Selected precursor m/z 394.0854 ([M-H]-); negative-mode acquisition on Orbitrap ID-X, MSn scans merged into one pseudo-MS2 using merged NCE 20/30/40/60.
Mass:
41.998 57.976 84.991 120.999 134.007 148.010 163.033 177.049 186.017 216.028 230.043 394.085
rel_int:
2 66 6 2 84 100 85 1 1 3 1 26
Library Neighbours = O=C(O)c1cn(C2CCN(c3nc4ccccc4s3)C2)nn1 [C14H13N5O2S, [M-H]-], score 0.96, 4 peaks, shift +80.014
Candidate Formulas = C17H15F2N3O6 (-0.5 ppm), C18H16F3N3O2S (+2.9 ppm), C13H24Cl2FNO7 (+3.3 ppm), C12H18FN5O7S (+4.0 ppm), C10H22ClN3O11 (-4.1 ppm); 88 CHNOPSFCl formulas within 5 ppm
Formula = C18H16F3N3O2S
Fragments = 163.033 C8H7N2S-, 148.010 C7H4N2S-, 134.007 C7H4NS-
Rdbe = 11
Groups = amide; benzene ring; thiazole; trifluoromethyl
Smiles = s1c(N(C)CC(=O)NCc2ccc(OC(F)(F)F)cc2)nc2ccccc12
